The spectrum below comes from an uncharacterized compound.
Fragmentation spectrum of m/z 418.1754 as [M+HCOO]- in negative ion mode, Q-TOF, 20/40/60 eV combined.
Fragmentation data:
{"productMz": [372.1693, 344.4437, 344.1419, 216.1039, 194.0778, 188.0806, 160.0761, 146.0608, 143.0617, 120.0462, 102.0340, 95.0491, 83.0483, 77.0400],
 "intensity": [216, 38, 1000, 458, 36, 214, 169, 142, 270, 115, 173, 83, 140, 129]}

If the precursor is [M+HCOO]-, then M = 418.1754 - 44.9982 = 373.1772 Da.
Candidate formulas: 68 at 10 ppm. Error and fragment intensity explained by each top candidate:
C16H28FN5S2 +0.5 ppm, 99%
C16H20FN9O -0.8 ppm, 99%
C16H28N3O5P +1.4 ppm, 99%
C23H23N3O2 -4.9 ppm, 98%
C18H23N5O4 +5.9 ppm, 99%
The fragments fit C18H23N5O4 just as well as C23H23N3O2, but the true formula is C23H23N3O2 (-4.9 ppm, RDBE 14).
Taking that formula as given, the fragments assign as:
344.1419 C21H18N3O2-, loss of C3H6O2 (methyl acetate or propionic acid)
160.0761 C10H10NO-, loss of C14H14N2O3
146.0608 C9H8NO-, loss of C15H16N2O3
143.0617 C9H7N2-, loss of C15H17NO4
120.0462 C7H6NO-, loss of C17H18N2O3
102.0340 C7H4N-, loss of C17H20N2O4
77.0400 C6H5-, loss of C18H19N3O4
Substructure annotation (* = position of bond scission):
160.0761 *CCN(C*)C(=O)c1ccccc1
120.0462 *N(*)C(=O)c1ccccc1
102.0340 *c1ccc(C#N)cc1
77.0400 *c1ccccc1
Structure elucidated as N#Cc1ccc(C2(NC(=O)C3CCN(C(=O)c4ccccc4)C3)CCC2)cc1; its formula is C23H23N3O2.
Isomeric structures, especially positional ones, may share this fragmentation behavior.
